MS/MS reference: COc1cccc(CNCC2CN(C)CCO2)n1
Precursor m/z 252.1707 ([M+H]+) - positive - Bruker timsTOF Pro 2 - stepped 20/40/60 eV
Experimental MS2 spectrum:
mz <- c(72.0810, 77.0387, 79.0416, 88.0760, 92.0498, 94.0654, 107.0369, 114.0920, 122.0606, 151.0870, 177.1029, 252.1714)
intensity <- c(9, 8, 6, 17, 4, 5, 5, 38, 31, 13, 6, 100)
assignment <- c("C4H10N+", "C6H5+", "C5H5N+", "C4H10NO+", "C6H6N+", "C6H8N+", "C6H5NO+", "C6H12NO+", "C7H8NO+", "C8H11N2O+", "C10H13N2O+", "C13H22N3O2+")
CCS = 152.4
